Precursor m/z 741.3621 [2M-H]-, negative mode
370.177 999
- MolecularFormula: C20H25N3O4
- Interpreted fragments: 370.177 C20H24N3O4-
- Which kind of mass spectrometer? Bruker timsTOF Pro 2
- Which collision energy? 20 eV
- Collision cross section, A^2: 273.7
